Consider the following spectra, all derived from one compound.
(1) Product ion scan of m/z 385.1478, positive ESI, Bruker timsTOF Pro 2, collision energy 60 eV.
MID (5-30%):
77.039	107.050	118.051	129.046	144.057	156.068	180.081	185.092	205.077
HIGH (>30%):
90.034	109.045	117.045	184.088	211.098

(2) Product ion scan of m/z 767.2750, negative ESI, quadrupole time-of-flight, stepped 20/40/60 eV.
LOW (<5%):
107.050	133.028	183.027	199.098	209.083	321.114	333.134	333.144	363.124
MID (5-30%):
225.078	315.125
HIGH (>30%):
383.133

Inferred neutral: 384.1405 from 385.1478 as [M+H]+, 384.1411 from 767.2750 as [2M-H]-
Neutral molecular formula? C20H18F2N4O2. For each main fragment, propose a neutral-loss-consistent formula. from the [2M-H]- precursor, 383.133 C20H17F2N4O2-, 315.125 C19H15N4O-, 225.078 C12H9N4O-, 209.083 C12H9N4-, 199.098 C11H11N4-. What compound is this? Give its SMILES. c1ccc(-c2nc(C3CC3)n[nH]2)cc1NC(=O)Cc1ccccc1OC(F)F.
